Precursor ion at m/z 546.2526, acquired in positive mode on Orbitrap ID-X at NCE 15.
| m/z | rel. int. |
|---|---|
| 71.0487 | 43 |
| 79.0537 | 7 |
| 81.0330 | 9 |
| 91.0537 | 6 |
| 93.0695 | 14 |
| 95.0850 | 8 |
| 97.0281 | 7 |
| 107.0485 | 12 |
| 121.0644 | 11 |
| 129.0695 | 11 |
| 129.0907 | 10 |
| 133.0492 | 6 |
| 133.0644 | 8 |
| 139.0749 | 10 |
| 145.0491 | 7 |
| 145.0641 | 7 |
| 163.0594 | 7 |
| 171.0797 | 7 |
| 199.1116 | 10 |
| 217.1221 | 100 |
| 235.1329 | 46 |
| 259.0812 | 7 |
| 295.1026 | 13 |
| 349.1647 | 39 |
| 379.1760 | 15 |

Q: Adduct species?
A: [M+NH4]+
Q: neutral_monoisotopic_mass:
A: 528.2207
Q: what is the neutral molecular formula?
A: C25H36O12
Q: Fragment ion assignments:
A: 349.1647 C19H25O6+; 235.1329 C14H19O3+; 217.1221 C14H17O2+; 93.0695 C7H9+; 71.0487 C4H7O+
Q: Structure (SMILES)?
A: OCC=CC#CC#CC=CCCC(CCO)OC1OC(CO)C(O)C(O)C1OC1OCC(O)C(O)C1O
Q: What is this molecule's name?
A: Coreoside b
